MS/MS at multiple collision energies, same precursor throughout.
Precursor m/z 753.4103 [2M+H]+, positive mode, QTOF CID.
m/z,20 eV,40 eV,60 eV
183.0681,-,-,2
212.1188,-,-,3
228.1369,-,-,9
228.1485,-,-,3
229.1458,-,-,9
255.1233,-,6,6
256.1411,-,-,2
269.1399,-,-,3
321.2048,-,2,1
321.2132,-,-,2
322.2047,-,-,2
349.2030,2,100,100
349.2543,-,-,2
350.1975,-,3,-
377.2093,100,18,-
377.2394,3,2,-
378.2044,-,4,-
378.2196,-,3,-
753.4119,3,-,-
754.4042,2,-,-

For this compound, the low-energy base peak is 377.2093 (C21H25N6O+) and the high-energy base peak is 349.2030 (C21H25N4O+).
Formula: C21H24N6O
Smiles: N1=NC1(CCC#C)CCC(=O)Nc1cccc(-c2nnc3n2CCCCC3)c1
